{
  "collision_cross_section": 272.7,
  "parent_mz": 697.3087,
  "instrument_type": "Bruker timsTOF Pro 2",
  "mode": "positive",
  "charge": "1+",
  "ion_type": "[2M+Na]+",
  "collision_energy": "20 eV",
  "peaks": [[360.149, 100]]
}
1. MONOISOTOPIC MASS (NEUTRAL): 337.1590
2. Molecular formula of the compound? C20H20FN3O
3. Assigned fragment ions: 360.149 C20H20FN3NaO+
